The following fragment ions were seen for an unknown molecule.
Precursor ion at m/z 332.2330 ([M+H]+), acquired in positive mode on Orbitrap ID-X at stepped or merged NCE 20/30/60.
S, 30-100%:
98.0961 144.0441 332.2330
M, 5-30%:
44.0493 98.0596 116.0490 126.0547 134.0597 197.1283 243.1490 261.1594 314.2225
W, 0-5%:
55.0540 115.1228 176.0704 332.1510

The [M+H]+ assignment implies a neutral mass of 332.2330 - 1.0073 = 331.2257 Da.
Searched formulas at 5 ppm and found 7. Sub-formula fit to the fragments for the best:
C19H29N3O2 -0.8 ppm, 100%
C14H30ClN7 +1.8 ppm, 27%
C16H30FN3O3 -4.2 ppm, 37%
The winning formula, C19H29N3O2, shows a -0.8 ppm deviation and RDBE 7.
Given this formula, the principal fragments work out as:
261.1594 C15H21N2O2+, loss of pyrrolidine (C4H9N)
243.1490 C15H19N2O+, loss of C4H11NO
197.1283 C10H17N2O2+, loss of C9H13N
144.0441 C9H6NO+, loss of C10H24N2O
134.0597 C8H8NO+, loss of C11H22N2O
126.0547 C6H8NO2+, loss of C13H22N2
116.0490 C8H6N+, loss of C11H24N2O2
98.0961 C6H12N+, loss of C13H18N2O2
98.0596 C5H8NO+, loss of C14H22N2O
Answer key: N~1~-(4-isopropylphenyl)-N~4~-[2-(1-pyrrolidinyl)ethyl]succinamide (C19H29N3O2); SMILES CC(C)c1ccc(NC(=O)CCC(=O)NCCN2CCCC2)cc1
